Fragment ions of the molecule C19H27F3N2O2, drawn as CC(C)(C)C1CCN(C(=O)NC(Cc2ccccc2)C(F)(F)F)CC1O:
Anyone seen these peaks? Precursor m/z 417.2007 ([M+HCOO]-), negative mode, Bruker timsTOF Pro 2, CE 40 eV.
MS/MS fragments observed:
351.189 100 C19H25F2N2O2-
301.193 36 C18H25N2O2-
371.197 25 C19H26F3N2O2-
168.063 12 C9H8F2N-
283.182 11 C18H23N2O-
138.129 10 C9H16N-
156.138 6 C9H18NO-
194.042 6 C10H6F2NO-
311.177 5 C19H23N2O2-
333.179 5
118.066 4 C8H8N-
154.123 4 C9H16NO-
214.049 3 C10H7F3NO-
116.050 3 C8H6N-
199.145 2 C10H19N2O2-
353.186 2 C19H24F3N2O-
171.057 2
CCS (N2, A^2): 189.5
